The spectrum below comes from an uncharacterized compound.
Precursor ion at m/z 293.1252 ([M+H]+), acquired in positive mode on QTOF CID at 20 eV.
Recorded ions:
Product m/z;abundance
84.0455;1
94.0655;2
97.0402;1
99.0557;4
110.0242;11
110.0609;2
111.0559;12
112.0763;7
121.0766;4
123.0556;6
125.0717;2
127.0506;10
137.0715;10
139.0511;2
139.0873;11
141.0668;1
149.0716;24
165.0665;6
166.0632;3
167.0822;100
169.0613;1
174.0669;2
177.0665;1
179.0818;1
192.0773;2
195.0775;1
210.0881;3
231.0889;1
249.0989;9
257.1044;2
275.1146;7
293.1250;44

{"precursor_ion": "C13H17N4O4+", "fragments": "167.0822 C8H11N2O2+, 149.0716 C8H9N2O+, 111.0559 C5H7N2O+", "formula": "C13H16N4O4", "smiles": "Cc1cc(C(=O)NC2COCC2Oc2cnn(C)c2)no1"}
